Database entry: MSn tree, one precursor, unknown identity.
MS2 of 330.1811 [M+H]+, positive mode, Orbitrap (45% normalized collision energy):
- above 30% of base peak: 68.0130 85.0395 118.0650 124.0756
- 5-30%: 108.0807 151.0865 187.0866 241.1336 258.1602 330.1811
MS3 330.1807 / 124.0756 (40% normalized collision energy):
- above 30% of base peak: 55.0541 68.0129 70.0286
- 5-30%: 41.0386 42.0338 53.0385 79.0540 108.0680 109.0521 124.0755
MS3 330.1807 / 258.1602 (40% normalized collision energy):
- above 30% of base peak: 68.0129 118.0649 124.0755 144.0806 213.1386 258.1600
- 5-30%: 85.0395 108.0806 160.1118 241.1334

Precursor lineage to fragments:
C18H24N3O3+, minus C3H4O2 gives C15H20N3O+
- What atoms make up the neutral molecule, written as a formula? C18H23N3O3
- Structure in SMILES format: CCCCNc1cc(=O)n(-c2ccccc2C)nc1C(=O)OCC
